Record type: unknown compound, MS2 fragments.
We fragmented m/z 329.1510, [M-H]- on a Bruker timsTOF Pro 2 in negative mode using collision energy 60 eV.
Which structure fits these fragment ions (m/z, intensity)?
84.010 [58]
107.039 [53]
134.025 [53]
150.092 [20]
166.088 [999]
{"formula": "C18H22N2O4", "rdbe": "9", "smiles": "COc1cccc(NC(=O)CN2C(=O)CC3(CCCCC3)C2=O)c1"}
